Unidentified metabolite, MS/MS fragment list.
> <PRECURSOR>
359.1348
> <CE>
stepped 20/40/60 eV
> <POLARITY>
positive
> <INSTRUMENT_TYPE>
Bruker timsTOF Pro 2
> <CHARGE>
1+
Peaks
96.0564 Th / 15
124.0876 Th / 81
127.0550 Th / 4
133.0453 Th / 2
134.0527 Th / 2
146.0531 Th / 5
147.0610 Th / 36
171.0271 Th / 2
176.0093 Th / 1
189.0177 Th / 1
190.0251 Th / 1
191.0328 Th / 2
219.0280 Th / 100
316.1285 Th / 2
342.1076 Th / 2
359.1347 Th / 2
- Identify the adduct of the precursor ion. [M+H]+
- Any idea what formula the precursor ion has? C18H20FN4OS+
- For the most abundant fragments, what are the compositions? 219.0280 C12H8FOS+
- Suggest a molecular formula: C18H19FN4OS
- Substructure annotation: amide, benzene ring, thiophene, aryl fluoride
- Give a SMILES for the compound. CCn1nc(C)c(CNC(=O)c2cc(-c3ccc(F)cc3)c(C)s2)n1
- Name: N-[(2-ethyl-5-methyl-2H-1,2,3-triazol-4-yl)methyl]-4-(4-fluorophenyl)-5-methylthiophene-2-carboxamide
